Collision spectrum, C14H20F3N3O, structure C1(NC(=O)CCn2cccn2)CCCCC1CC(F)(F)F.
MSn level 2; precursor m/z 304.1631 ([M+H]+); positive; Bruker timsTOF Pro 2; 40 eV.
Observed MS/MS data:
69.0456:49 72.0453:100 81.0707:31 123.0560:67 125.0766:28 145.0831:28 165.0894:38 236.1268:50
